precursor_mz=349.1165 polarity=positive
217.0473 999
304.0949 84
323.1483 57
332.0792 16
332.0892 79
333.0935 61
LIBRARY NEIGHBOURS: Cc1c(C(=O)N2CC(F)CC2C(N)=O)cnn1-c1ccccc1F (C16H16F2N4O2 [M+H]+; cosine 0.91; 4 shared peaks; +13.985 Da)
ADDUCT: [M+H]+
FORMULA: C18H15F3N2O2
SMILES: NC(=O)C1CC(F)CN1C(=O)c1ccc(-c2ccc(F)cc2)cc1F
INSTRUMENT: Bruker timsTOF Pro 2
COLLISION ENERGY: 20 eV
CCS: 257.3
